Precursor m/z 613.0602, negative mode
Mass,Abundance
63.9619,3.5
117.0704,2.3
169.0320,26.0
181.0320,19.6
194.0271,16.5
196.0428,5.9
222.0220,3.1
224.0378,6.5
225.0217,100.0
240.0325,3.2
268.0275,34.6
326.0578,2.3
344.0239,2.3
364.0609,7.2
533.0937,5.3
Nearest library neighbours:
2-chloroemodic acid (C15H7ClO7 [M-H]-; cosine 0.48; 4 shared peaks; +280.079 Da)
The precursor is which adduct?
[M-H]-
Which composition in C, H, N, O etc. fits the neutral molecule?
C29H24Cl2N2O7S
Assign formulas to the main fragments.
268.0275 C11H10NO5S-; 224.0378 C10H10NO3S-; 196.0428 C9H10NO2S-; 181.0320 C9H9O2S-; 169.0320 C8H9O2S-
What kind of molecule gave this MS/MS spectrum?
Carboxylic acids and derivatives / Amino acids, peptides, and analogues
What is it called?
Lifitegrast
Structure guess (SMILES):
c1cc(CC(NC(=O)c2c(Cl)cc3c(c2Cl)CCN(C(=O)c2ccc4ccoc4c2)C3)C(=O)O)cc(S(C)(=O)=O)c1
Instrument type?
Orbitrap ID-X
Energy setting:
30% (normalized)
